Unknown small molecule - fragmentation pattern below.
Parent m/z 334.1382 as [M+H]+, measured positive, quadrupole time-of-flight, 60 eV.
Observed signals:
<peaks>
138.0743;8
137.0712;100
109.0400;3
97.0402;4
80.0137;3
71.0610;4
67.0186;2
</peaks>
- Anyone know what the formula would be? C14H18F3N3O3
- Deduced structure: O=C(NCc1cc2n(n1)CCCO2)C1(C(F)(F)F)CCOCC1
